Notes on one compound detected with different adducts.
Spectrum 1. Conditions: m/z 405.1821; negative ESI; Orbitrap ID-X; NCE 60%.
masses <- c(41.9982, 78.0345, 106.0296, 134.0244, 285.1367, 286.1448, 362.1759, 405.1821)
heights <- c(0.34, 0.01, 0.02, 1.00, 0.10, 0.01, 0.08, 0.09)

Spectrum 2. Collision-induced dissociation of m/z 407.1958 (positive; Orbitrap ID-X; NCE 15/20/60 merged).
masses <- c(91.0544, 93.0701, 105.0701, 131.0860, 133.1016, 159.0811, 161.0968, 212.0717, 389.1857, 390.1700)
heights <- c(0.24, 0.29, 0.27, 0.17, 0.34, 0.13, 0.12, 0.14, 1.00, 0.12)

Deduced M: 406.1894 from 405.1821 as [M-H]-; 406.1885 from 407.1958 as [M+H]+.
formula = C24H26N2O4
fragments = from the [M+H]+ precursor, 389.1857 C24H25N2O3+, 133.1016 C10H13+, 105.0701 C8H9+, 93.0701 C7H9+, 91.0544 C7H7+
smiles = NC(=O)c1cccc(Oc2ccc(NC(=O)C34CC5CC(CC(O)(C5)C3)C4)cc2)c1
